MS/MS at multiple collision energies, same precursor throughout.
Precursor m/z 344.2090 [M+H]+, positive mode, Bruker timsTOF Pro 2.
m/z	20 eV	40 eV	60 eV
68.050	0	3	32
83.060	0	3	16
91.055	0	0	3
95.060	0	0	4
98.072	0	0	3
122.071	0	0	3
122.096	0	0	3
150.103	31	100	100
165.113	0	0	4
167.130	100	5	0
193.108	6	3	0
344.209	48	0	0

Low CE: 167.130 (C8H15N4+) most intense. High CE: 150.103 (C8H12N3+) most intense.
formula: C18H25N5O2
smiles: CCc1nc2n(n1)CCCC2NC(=O)NCCOc1ccccc1C
